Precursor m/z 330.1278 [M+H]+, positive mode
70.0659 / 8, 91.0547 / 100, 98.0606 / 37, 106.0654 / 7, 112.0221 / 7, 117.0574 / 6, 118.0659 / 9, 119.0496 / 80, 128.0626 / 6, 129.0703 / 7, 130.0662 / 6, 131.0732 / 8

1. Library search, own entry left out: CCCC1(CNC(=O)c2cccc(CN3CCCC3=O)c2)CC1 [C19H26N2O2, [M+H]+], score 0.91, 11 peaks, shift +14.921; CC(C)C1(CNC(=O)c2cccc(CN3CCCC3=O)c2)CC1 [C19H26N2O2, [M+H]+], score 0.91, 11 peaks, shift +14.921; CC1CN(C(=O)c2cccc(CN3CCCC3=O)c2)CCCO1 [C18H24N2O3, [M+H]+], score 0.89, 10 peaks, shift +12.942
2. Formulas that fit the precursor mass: C14H20FN3O3S (-1.3 ppm), C17H19N3O2S (+2.2 ppm), C14H17F2N3O4 (+5.5 ppm), C19H20ClNO2 (+6.9 ppm), C14H23N3O2S2 (-8.0 ppm); 54 CHNOPSFCl formulas within 10 ppm
3. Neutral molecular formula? C17H19N3O2S
4. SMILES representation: Cc1csc(CNC(=O)c2cccc(CN3CCCC3=O)c2)n1
5. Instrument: Bruker timsTOF Pro 2
6. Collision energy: 60 eV
7. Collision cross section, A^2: 181.4
